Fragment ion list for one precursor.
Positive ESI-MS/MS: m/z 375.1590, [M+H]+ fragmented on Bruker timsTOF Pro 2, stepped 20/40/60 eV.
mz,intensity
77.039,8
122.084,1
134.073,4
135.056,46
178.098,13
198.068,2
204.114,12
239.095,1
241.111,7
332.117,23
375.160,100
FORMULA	C19H23ClN4O2
GROUPS	amide; tertiary amine; benzene ring; piperazine; pyrazole; aryl chloride
NAME	1-[2-(4-chlorophenoxy)ethyl]-4-(5-cyclopropyl-1H-pyrazole-3-carbonyl)piperazine
SMILES	O=C(c1cc(C2CC2)[nH]n1)N1CCN(CCOc2ccc(Cl)cc2)CC1
